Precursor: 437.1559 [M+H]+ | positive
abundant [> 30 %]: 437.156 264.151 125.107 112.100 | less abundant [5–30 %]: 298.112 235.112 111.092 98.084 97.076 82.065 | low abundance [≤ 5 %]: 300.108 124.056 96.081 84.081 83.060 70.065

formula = C21H23ClF2N4O2
smiles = CC(C(=O)Nc1ccc(F)cc1Cl)N1CCN(CC(=O)Nc2cccc(F)c2)CC1
name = N-(2-chloro-4-fluorophenyl)-2-(4-{[(3-fluorophenyl)carbamoyl]methyl}piperazin-1-yl)propanamide
instrument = Bruker timsTOF Pro 2
collision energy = stepped 20/40/60 eV
ccs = 207.5
